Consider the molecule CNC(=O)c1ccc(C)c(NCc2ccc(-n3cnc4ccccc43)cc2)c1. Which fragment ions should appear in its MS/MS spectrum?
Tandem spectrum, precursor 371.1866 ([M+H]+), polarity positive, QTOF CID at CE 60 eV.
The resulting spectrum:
MZ, intensity
90.0467, 7
116.0498, 5
180.0812, 6
192.0686, 7
193.0751, 5
206.0842, 12
207.0922, 79
208.0996, 100
CCS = 191.3
